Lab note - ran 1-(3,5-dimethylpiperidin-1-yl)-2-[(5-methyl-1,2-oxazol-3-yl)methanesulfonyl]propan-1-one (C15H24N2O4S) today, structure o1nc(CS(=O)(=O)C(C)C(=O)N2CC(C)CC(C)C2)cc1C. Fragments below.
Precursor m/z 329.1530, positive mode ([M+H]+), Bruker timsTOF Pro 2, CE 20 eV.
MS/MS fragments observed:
m/e	rel. int.
329.1535	100.0
216.0334	44.7
114.1284	27.8
169.1469	21.6
152.0713	11.4
168.1391	6.6
154.1235	4.9
124.0763	4.1
Ion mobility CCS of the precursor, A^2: 171.6
